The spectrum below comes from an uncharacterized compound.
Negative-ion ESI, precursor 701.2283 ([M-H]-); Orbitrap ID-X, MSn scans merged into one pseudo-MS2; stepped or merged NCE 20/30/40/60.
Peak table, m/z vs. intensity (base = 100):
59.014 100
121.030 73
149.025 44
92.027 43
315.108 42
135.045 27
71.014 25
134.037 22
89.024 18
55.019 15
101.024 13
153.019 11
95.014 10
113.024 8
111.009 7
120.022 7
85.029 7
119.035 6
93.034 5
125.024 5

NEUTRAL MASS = 702.2371
PRECURSOR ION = C31H41O18-
FRAGMENTS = 149.025 C8H5O3-, 121.030 C7H5O2-, 59.014 C2H3O2-
DIAGNOSTIC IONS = 59.014 = acetate or sugar cross-ring ion
FORMULA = C31H42O18
RDBE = 11
CLASS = Lipids and lipid-like molecules / Saccharolipids
NP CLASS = Terpenoids; Monoterpenoids; Secoiridoid monoterpenoids
GROUPS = ester; phenol; alcohol; methoxy; glycoside; benzene ring
SMILES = CC=C1C(OC2OC(CO)C(O)C(O)C2O)OC=C(C(=O)OC)C1CC(=O)OCC1OC(OCCc2ccc(O)c(O)c2)C(O)C(O)C1O
NAME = Neonuezhenide
MAIN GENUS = Ligustrum
